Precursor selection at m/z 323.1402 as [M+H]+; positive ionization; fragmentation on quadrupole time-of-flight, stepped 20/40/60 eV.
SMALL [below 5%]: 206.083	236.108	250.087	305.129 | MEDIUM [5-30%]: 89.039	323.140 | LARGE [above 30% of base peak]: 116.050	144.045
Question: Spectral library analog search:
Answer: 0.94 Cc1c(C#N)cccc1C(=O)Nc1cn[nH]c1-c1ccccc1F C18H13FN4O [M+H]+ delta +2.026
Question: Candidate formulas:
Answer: C17H23O4P (-1.5 ppm), C11H22F4N2O2S (-2.8 ppm), C19H18N2O3 (+3.7 ppm), C16H22ClF3O (+5.6 ppm), C12H15FN8O2 (+8.5 ppm); 47 CHNOPSFCl formulas within 10 ppm
Question: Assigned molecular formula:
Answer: C19H18N2O3
Question: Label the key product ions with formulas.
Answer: 305.129 C19H17N2O2+, 206.083 C11H12NO3+, 144.045 C9H6NO+, 116.050 C8H6N+, 89.039 C7H5+
Question: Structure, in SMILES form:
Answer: O=C(c1cccc2[nH]ccc12)N1CCOC(c2cccc(O)c2)C1
